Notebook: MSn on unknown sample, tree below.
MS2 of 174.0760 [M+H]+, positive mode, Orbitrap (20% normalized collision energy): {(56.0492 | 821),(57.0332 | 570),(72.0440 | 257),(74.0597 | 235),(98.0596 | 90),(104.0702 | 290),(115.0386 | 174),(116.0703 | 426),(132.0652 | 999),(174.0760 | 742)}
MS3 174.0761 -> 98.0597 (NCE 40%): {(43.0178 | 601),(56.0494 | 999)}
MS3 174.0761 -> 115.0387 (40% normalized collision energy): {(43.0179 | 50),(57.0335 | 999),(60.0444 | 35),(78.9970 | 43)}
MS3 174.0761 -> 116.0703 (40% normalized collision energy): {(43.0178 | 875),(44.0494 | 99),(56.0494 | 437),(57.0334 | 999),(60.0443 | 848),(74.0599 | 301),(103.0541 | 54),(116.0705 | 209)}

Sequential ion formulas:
C7H12NO4+ -(C2H4O3)-> C5H8NO+
C7H12NO4+ -(C2H5NO)-> C5H7O3+
C7H12NO4+ -(C2H2O2)-> C5H10NO2+
Q: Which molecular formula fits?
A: C7H11NO4
Q: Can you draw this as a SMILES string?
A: CC(=O)N1CC(OCC(=O)O)C1
